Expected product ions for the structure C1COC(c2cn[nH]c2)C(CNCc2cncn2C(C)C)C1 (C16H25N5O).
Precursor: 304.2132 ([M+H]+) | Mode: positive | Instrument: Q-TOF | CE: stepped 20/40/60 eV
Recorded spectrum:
- Tall (30-100%): 81.0453 [C4H5N2+], 123.0921 [C7H11N2+], 304.2138 [C16H26N5O+]
- Medium (5-30%): 69.0454 [C3H5N2+], 110.0717 [C5H8N3+], 111.0922 [C6H11N2+], 152.1185 [C8H14N3+], 153.1047 [C8H13N2O+]
- Short (0-5%): 107.0609 [C6H7N2+], 135.0921 [C8H11N2+], 151.0868 [C8H11N2O+], 262.1669 [C13H20N5O+]
